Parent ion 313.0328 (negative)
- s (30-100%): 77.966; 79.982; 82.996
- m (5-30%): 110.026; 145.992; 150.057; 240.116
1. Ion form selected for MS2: [M-H]-
2. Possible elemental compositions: C12H14N2O4S2 (+1.8 ppm), C7H15ClN6O2S2 (+4.6 ppm), C6H14ClF3N4O3S (-8.4 ppm); 86 CHNOPSFCl formulas within 10 ppm
3. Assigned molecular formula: C12H14N2O4S2
4. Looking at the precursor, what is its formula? C12H13N2O4S2-
5. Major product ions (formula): 82.996 C4H3S-, 79.982 H2NO2S-, 77.966 NO2S-
6. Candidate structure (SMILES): CCC(NC(=O)c1coc(S(N)(=O)=O)c1)c1cccs1
7. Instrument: Bruker timsTOF Pro 2
8. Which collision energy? 40 eV
9. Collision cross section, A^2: 179.3
